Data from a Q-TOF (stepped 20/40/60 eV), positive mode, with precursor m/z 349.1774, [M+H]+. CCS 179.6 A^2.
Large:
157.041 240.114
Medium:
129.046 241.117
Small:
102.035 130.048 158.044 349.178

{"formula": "C19H20N6O", "smiles": "O=C(c1cccc2nccnc12)N1CCCC1Cn1cc(C2CC2)nn1"}
